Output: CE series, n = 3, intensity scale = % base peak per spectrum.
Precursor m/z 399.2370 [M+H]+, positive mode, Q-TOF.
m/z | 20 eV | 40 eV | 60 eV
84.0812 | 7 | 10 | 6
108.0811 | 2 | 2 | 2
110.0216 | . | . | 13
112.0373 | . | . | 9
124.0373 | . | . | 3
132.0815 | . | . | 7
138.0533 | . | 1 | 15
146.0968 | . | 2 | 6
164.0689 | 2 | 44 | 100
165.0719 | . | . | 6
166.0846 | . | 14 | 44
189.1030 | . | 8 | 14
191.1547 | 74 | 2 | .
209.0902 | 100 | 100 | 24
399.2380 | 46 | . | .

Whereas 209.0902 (C8H12F3N2O+) is the most intense fragment under gentle conditions, 164.0689 (C7H9F3N+) prevails under harsh ones.
- Formula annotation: C20H29F3N4O
- SMILES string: FC(F)(F)CN1CCC(CNC(=O)N2CCC(N(C)c3ccccc3)CC2)C1
